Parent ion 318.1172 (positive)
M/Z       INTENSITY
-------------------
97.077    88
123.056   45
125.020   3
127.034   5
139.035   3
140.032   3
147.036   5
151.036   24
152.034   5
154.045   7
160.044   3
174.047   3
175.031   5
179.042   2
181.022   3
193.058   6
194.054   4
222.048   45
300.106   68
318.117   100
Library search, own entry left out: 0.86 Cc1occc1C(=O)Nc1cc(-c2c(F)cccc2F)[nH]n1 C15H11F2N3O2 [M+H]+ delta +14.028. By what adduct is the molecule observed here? [M+H]+. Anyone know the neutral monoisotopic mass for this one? 317.1088. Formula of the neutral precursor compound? C15H13F2N5O. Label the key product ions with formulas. 300.106 C15H12F2N5+; 222.048 C10H6F2N3O+; 194.054 C9H6F2N3+; 123.056 C6H7N2O+; 97.077 C5H9N2+. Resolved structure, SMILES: Cc1cc(C(=O)Nc2cc(-c3c(F)cccc3F)[nH]n2)n(C)n1. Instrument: Bruker timsTOF Pro 2. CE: stepped 20/40/60 eV. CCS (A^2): 174.8.
